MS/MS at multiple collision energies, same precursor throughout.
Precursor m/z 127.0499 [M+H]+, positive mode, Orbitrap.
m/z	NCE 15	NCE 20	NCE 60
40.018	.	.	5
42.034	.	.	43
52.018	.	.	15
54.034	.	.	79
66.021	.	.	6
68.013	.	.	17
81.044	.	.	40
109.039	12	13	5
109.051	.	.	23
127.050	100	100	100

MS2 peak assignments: 109.039 C5H5N2O+, 81.044 C4H5N2+, 52.018 C3H2N+
Write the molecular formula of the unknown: C5H6N2O2
Elucidated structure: Cn1cnc(C(=O)O)c1
